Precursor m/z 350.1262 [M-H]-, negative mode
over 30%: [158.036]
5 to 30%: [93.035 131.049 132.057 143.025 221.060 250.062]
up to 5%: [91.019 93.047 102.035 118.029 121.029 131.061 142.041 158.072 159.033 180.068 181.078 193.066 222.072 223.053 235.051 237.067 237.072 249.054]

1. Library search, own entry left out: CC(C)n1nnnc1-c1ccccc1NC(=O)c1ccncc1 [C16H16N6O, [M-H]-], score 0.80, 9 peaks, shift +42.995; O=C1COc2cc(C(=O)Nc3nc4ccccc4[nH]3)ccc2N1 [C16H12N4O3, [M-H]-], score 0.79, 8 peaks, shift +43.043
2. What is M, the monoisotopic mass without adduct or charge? 351.1331
3. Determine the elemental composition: C18H17N5O3
4. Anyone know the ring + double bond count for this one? 13
5. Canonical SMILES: CC(C)n1nnnc1-c1ccccc1NC(=O)c1ccc2c(c1)OCO2
6. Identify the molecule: N-{2-[1-(propan-2-yl)-1H-1,2,3,4-tetrazol-5-yl]phenyl}-1,3-dioxaindane-5-carboxamide
7. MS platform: Bruker timsTOF Pro 2
8. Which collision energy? 60 eV
9. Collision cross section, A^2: 182.0
